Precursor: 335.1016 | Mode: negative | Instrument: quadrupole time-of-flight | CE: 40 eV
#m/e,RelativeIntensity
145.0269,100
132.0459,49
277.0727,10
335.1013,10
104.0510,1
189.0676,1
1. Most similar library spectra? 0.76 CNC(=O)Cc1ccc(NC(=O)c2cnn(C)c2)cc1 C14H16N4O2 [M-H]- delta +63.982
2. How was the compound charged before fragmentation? [M-H]-
3. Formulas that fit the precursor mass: C17H15F3N2O2 (+0.9 ppm), C12H16ClF3N6 (+3.5 ppm), C10H12F4N8O (+5.5 ppm), C11H17F5N2O4 (-5.9 ppm), C9H17ClN8O4 (+8.2 ppm); 82 CHNOPSFCl formulas within 10 ppm
4. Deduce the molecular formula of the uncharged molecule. C17H15F3N2O2
5. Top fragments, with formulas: 277.0727 C15H10F3NO-; 145.0269 C7H4F3-; 132.0459 C8H6NO-
6. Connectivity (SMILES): CNC(=O)Cc1ccc(NC(=O)c2ccc(C(F)(F)F)cc2)cc1
7. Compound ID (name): N-{4-[(methylcarbamoyl)methyl]phenyl}-4-(trifluoromethyl)benzamide
